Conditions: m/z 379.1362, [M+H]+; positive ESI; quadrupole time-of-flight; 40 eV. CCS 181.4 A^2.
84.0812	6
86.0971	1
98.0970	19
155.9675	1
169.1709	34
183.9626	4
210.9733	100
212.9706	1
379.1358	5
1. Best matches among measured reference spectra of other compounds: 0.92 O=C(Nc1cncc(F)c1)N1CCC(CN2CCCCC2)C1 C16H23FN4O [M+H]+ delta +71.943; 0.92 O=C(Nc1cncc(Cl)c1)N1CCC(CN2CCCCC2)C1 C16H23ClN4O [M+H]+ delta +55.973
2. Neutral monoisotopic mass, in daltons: 378.1281
3. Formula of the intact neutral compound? C18H23ClN4OS
4. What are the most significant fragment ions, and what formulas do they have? 210.9733 C8H4ClN2OS+, 169.1709 C10H21N2+, 98.0970 C6H12N+, 84.0812 C5H10N+
5. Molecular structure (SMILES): O=C(c1c[nH]nc1-c1ccc(Cl)s1)N1CCC(CN2CCCCC2)C1
